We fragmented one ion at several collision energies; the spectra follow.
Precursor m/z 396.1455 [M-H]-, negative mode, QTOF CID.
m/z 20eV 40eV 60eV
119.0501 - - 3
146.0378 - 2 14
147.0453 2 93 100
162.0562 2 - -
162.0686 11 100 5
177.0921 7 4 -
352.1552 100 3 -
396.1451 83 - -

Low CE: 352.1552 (C21H22NO4-) most intense. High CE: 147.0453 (C9H7O2-) most intense.
Determine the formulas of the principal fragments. 352.1552 C21H22NO4-, 162.0686 C10H10O2-, 147.0453 C9H7O2-, 146.0378 C9H6O2-. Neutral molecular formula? C22H23NO6. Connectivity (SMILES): COc1cc2c(cc1OC)C(CC(=O)O)N(C(=O)c1ccc3c(c1)CCO3)CC2.
